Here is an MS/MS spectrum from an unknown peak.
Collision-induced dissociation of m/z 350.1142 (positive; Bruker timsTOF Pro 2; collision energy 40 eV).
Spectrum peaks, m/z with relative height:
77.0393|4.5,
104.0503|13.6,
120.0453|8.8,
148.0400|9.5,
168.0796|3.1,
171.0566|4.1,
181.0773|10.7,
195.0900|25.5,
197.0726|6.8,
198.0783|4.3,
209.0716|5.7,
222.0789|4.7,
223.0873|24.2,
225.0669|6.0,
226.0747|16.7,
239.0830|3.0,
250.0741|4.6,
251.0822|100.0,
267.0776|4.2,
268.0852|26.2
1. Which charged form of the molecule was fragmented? [M+H]+
2. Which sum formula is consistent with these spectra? C19H15N3O4
3. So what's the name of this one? (1,2-oxazol-5-yl)methyl 3-(5-methylfuran-2-yl)-1-phenyl-1H-pyrazole-4-carboxylate
4. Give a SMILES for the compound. Cc1ccc(-c2nn(-c3ccccc3)cc2C(=O)OCc2ccno2)o1
